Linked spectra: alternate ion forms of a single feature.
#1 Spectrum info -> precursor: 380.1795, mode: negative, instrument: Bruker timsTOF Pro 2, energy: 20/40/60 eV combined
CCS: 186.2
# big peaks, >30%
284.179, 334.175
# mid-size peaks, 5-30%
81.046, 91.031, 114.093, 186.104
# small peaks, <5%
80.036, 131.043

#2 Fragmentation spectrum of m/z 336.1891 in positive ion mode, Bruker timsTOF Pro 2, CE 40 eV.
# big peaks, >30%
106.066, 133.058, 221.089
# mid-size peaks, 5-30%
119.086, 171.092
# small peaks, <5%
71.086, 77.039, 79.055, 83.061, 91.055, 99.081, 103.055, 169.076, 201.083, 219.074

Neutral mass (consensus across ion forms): 335.1813 from 380.1795 as [M+HCOO]-, 335.1818 from 336.1891 as [M+H]+
- Suggest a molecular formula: C18H23F2N3O
- Annotate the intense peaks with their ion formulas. from the [M+H]+ precursor, 221.089 C12H11F2N2+; 169.076 C11H9N2+; 133.058 C5H7F2N2+; 83.061 C4H7N2+
- Deduced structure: CC(C)(C)CC(=O)NC(Cc1nccn1C(F)F)c1ccccc1
